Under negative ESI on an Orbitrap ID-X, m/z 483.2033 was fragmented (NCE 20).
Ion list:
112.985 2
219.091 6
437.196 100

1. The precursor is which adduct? [M+HCOO]-
2. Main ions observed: 437.196 C27H25N4O2-
3. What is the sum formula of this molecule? C27H26N4O2
4. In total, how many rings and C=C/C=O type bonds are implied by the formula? 17
5. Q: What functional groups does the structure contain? amide; methoxy; benzene ring; indole; imidazole
6. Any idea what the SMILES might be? COCCn1cc(C(=O)NC(Cc2ccccc2)c2nc3ccccc3[nH]2)c2ccccc21
